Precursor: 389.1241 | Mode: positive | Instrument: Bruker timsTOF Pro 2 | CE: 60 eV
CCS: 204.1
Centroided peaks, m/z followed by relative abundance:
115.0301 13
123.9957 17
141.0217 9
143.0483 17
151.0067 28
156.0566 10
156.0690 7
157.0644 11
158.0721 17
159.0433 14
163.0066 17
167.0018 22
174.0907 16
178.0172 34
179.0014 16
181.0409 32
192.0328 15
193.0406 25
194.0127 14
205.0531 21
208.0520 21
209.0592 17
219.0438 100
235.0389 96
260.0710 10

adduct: [M+H]+
formula: C16H17ClN8O2
smiles: Cc1nc(-c2ccc(NC(=O)c3cn(CC(=O)N(C)C)nn3)cc2Cl)n[nH]1
